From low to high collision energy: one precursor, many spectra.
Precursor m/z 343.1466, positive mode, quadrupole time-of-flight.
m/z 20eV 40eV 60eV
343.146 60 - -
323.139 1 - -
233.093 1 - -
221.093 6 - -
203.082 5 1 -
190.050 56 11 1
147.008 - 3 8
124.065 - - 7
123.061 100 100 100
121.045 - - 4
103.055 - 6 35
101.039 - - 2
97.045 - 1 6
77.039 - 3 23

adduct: [M+H]+
fragments: 190.050 C10H8NO3+, 123.061 C8H8F+
formula: C19H19FN2O3
smiles: Cc1cc(F)ccc1CN(C)C(=O)c1ccc2c(c1)C(=O)NCCO2
